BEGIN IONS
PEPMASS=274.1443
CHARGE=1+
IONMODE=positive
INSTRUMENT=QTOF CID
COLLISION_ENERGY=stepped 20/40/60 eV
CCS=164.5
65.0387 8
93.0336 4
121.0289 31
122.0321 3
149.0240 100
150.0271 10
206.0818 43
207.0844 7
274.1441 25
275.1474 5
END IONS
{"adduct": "[M+H]+", "formula": "C16H19NO3", "fragments": "206.0818 C11H12NO3+, 149.0240 C8H5O3+, 121.0289 C7H5O2+", "smiles": "C=CCN(C(=O)c1cccc(C(=O)O)c1)C1CCCC1"}
